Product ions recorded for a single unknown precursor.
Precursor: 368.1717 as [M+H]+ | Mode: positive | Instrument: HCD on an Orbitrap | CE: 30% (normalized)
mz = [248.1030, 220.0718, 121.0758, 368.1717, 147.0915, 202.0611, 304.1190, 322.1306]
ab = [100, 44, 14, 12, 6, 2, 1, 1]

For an [M+H]+ ion, the uncharged species has mass 368.1717 - 1.0073 = 367.1644 Da.
27 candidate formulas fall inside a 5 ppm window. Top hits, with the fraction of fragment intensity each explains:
C19H21N5O3 0.0 ppm, 99%
C10H23FN9O3P -0.3 ppm, 99%
C16H22FN5O4 -3.2 ppm, 99%
C17H26N3O4P -4.5 ppm, 99%
Tie-break: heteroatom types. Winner C19H21N5O3 (0.0 ppm, RDBE 12); runner-up C16H22FN5O4 needs more element kinds.
Key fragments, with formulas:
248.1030 C12H14N3O3+, loss of C7H8N2
220.0718 C10H10N3O3+, loss of C9H12N2
147.0915 C9H11N2+, loss of C10H11N3O3
121.0758 C7H9N2+, loss of C12H13N3O3
Possible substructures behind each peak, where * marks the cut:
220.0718 *N(*)c1ncnc2oc(C)c(C(=O)OCC)c12
147.0915 *CCN(CC*)c1ccccn1
The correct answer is ETHYL 6-METHYL-4-[4-(PYRIDIN-2-YL)PIPERAZIN-1-YL]FURO[2,3-D]PYRIMIDINE-5-CARBOXYLATE, C19H21N5O3, SMILES CCOC(=O)c1c(C)oc2ncnc(N3CCN(c4ccccn4)CC3)c12.
